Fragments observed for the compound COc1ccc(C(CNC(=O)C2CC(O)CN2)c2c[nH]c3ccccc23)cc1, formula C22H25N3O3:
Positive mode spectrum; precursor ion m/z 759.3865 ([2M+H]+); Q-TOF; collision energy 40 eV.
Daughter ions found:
m/z 86.060: 12 C4H8NO+; 150.091: 10 C9H12NO+; 250.122: 4 C17H16NO+; 263.139: 100 C14H19N2O3+; 272.139: 6 C15H18N3O2+; 380.198: 34 C22H26N3O3+.
CCS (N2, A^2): 275.5
